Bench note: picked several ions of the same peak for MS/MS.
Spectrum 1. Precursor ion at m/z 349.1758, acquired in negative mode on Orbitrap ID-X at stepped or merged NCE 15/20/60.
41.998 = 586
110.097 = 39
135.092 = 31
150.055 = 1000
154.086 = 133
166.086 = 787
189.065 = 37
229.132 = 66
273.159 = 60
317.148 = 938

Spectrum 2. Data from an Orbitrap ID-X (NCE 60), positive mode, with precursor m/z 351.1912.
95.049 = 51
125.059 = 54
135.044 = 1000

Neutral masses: 350.1831 from 349.1758 as [M-H]-; 350.1839 from 351.1912 as [M+H]+.
formula	C18H26N2O5
fragments	from the [M+H]+ precursor, 135.044 C8H7O2+, 125.059 C7H9O2+, 95.049 C6H7O+
smiles	COC(=O)C(CC(C)C)NC(=O)CCNC(=O)c1ccc(OC)cc1
